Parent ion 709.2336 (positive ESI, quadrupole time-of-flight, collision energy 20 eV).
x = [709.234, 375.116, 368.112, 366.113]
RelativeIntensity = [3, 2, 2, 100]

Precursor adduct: [2M+Na]+. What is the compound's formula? C19H18FNO4.
